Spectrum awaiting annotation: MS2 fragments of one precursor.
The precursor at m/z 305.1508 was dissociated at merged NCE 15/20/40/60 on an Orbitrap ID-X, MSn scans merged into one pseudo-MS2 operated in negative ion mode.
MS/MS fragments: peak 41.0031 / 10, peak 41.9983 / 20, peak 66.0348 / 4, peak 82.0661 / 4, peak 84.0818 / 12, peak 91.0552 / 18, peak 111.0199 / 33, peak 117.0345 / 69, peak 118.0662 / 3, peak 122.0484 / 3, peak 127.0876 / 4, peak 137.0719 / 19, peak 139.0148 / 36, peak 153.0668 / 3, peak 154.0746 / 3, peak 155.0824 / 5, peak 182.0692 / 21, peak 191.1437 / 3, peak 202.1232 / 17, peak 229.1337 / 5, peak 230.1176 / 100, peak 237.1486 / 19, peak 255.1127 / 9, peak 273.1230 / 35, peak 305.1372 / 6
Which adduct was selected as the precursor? [M-H]-. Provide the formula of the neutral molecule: C16H22N2O4. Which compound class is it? Organic acids and derivatives > Carboxylic acids and derivatives > Amino acids, peptides, and analogues. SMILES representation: COC1(CC(C)C)NC(=O)C(O)(Cc2ccccc2)NC1=O. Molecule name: Diatretol. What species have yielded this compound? Lepista sordida, Clitocybe diatreta.
